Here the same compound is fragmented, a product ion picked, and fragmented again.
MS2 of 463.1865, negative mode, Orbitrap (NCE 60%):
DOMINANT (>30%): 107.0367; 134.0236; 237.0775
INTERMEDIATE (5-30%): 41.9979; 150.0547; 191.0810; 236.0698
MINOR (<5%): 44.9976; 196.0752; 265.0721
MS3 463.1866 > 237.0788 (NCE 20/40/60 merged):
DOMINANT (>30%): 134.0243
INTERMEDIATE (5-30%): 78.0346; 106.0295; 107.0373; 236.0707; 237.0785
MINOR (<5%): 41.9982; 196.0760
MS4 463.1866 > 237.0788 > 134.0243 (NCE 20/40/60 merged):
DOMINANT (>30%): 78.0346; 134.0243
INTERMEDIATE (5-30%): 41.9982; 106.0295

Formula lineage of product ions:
C26H27N2O6- -(C11H16NO4)-> C15H11NO2- -(C8H7)-> C7H4NO2-
What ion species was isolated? [M+HCOO]-
Chemical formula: C25H26N2O4
Putative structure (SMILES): CCOc1ccc(NC(=O)C(Cc2ccccc2)NC(=O)c2ccc(OC)cc2)cc1
